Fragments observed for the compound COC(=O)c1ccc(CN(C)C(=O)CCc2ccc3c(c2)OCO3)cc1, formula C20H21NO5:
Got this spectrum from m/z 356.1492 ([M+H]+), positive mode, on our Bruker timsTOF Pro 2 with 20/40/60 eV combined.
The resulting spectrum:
77.039:0.12 C6H5+;91.054:0.09 C7H7+;118.042:0.06 C8H6O+;121.065:0.89 C8H9O+;135.045:0.79 C8H7O2+;148.076:0.15 C9H10NO+;
149.060:1.00 C9H9O2+;177.056:0.09 C10H9O3+;180.102:0.48 C10H14NO2+;282.113:0.09 C17H16NO3+;324.123:0.16 C19H18NO4+;356.150:0.36 C20H22NO5+
Collision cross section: 187.7
